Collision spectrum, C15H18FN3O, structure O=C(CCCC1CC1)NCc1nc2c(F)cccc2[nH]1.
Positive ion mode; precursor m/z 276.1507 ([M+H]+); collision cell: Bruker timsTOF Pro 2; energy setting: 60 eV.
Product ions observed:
# high, 30-100%
149.052 [C8H6FN2+]
# mid, 5-30%
95.030,102.035,122.041,129.045,130.044,137.052 [C7H6FN2+]
# low, 0-5%
75.023,77.039 [C6H5+],91.055 [C7H7+],117.046
CCS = 168.8
